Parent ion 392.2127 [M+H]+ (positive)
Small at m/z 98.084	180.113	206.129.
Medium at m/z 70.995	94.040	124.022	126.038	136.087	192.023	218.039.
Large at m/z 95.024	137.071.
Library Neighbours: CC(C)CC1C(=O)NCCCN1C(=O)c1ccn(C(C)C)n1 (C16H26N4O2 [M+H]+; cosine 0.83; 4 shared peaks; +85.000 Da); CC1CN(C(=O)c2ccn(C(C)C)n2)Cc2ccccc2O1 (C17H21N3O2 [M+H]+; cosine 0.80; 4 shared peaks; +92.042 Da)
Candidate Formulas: C19H29N5O2S (+3.1 ppm), C16H30F5N3S (-6.7 ppm), C17H28F3N5S (+9.4 ppm); 60 CHNOPSFCl formulas within 10 ppm
Formula: C19H29N5O2S
Fragments: 137.071 C7H9N2O+, 124.022 C6H6NS+, 95.024 C4H3N2O+
Groups: amide; methoxy; tertiary amine; pyrazole; thiazole
Smiles: COC(C)c1nc(CN2CCCN(C(=O)c3ccn(C(C)C)n3)CC2)cs1
Instrument: Bruker timsTOF Pro 2
Collision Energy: 60 eV
Ccs: 190.4
